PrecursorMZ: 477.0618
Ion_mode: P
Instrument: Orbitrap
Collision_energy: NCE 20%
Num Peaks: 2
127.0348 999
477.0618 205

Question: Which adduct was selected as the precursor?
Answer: [M+H]+
Question: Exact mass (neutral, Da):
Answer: 476.0547
Question: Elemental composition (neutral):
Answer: C22H19BrF2N2O3
Question: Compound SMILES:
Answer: CNC(=O)c1ccc(C)c(-n2c(C)cc(OCc3ccc(F)cc3F)c(Br)c2=O)c1
